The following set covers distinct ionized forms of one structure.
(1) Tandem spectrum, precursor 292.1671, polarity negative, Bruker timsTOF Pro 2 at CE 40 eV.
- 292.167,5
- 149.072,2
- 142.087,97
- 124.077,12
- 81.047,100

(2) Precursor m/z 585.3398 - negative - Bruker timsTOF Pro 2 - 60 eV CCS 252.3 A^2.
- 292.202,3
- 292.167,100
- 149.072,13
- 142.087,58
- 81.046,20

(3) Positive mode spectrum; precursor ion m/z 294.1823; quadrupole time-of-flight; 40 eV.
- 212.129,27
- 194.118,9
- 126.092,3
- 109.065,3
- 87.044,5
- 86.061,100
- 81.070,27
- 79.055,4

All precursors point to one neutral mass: 293.1744 from 292.1671 as [M-H]-, 293.1735 from 585.3398 as [2M-H]-, 293.1750 from 294.1823 as [M+H]+.
FORMULA	C15H23N3O3
FRAGMENTS	from the [2M-H]- precursor, 292.167 C15H22N3O3-; 149.072 C8H9N2O-; 142.087 C7H12NO2-; 81.046 C4H5N2-
SMILES	Cc1nccn1CCCC(=O)NC1CCC(C(=O)O)CC1
